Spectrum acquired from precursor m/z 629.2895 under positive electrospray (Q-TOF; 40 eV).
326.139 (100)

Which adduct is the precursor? [2M+Na]+. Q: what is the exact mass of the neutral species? 303.1495. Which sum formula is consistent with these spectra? C15H18FN5O.
